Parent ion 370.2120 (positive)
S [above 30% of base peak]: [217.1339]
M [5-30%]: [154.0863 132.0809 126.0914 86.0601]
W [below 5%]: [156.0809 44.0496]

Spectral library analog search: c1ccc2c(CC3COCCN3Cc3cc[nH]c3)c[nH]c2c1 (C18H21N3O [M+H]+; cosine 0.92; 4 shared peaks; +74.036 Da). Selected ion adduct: [M+H]+. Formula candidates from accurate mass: C19H29F2N3S (-0.8 ppm), C21H27N3O3 (-1.4 ppm), C16H36ClN3S2 (+2.2 ppm); 21 CHNOPSFCl formulas within 5 ppm. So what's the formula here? C21H27N3O3. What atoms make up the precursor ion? C21H28N3O3+. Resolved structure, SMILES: CC(NC(=O)C1CCC1)C(=O)N1CCOCC1Cc1c[nH]c2ccccc12. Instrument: Orbitrap ID-X. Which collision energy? NCE 20%.
